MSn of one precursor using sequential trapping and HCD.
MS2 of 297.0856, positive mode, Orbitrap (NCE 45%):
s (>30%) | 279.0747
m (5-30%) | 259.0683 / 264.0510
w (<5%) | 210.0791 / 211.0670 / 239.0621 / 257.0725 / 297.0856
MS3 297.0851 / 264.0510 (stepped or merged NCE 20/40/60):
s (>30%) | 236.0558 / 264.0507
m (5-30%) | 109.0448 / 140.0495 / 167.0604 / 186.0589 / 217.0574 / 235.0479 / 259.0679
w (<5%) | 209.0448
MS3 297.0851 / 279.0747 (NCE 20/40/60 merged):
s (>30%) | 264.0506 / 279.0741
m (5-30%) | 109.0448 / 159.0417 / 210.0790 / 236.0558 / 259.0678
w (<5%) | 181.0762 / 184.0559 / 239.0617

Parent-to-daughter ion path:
C14H12F3N2O2+, minus CH5O gives C13H7F3N2O+
C14H12F3N2O2+, minus H2O gives C14H10F3N2O+
ADDUCT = [M+H]+
FORMULA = C14H11F3N2O2
CLASS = Benzenoids > Benzene and substituted derivatives > Trifluoromethylbenzenes
SMILES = C(F)(F)(F)c1cccc(Nc2ncccc2C(=O)O)c1C
NAME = Flunixin
